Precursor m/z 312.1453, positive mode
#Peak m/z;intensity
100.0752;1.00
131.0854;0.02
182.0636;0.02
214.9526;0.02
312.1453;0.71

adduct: [M+H]+
candidate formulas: C12H22FNO7 (0.0 ppm), C16H17N5O2 (-0.6 ppm), C11H18ClN9 (+2.1 ppm), C13H23F2NO3S (+4.3 ppm); 14 CHNOPSFCl formulas within 5 ppm
formula: C16H17N5O2
fragments: 100.0752 C5H10NO+
diagnostic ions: 100.0752 = methylene-morpholinium
smiles: N#Cc1cnn(-c2ccccc2)c1NC(=O)CN1CCOCC1
name: N-(4-cyano-2-phenylpyrazol-3-yl)-2-morpholin-4-ylacetamide
instrument: Orbitrap ID-X
collision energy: 20% (normalized)
